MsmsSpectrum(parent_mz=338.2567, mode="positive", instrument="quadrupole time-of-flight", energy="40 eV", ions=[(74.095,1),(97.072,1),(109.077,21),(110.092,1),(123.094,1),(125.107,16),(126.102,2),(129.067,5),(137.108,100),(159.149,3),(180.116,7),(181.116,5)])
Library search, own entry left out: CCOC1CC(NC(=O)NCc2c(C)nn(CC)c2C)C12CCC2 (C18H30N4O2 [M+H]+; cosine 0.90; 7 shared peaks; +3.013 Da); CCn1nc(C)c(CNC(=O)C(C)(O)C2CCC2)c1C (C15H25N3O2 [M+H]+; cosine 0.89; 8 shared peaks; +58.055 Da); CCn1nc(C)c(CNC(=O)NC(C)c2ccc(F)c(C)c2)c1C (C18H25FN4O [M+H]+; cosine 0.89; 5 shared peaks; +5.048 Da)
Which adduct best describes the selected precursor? [M+H]+
Identify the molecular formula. C17H31N5O2
Name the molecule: N-tert-butyl-2-[ethyl({[(1-ethyl-3,5-dimethyl-1H-pyrazol-4-yl)methyl]carbamoyl})amino]acetamide
Which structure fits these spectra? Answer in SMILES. CCN(CC(=O)NC(C)(C)C)C(=O)NCc1c(C)nn(CC)c1C
